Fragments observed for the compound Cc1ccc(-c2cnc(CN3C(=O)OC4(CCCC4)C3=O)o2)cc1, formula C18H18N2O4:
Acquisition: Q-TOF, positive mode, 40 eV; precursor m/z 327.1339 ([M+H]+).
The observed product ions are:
[91.055=3, 95.050=6, 115.055=6, 117.070=100, 119.050=2, 172.076=29]
Ion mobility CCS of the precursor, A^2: 183.7
